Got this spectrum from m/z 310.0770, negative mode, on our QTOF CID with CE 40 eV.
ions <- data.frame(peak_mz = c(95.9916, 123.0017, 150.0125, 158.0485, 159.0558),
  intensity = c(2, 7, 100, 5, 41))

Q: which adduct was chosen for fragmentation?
[M-H]-
Candidate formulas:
C15H13N5OS (+0.6 ppm), C10H17NO10 (-3.1 ppm), C11H19Cl2F4N (+3.9 ppm), C14H17NO5S (+4.9 ppm), C12H14ClF4N3 (+9.8 ppm); 52 CHNOPSFCl formulas within 10 ppm
What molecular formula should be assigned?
C15H13N5OS
Give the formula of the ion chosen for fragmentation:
C15H12N5OS-
Assign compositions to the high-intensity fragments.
159.0558 C9H7N2O-; 150.0125 C6H4N3S-
Enter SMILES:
CC(Nc1ncnc2sccc12)c1ccc2[nH]c(=O)[nH]c2c1
